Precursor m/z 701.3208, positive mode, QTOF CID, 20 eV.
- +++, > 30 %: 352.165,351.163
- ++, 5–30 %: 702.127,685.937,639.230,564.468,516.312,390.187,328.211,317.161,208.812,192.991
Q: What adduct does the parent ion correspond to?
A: [2M+H]+
Q: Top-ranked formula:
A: C17H20F2N4O2
Q: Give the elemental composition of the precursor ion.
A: C34H41F4N8O4+
Q: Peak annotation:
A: 351.163 C17H21F2N4O2+
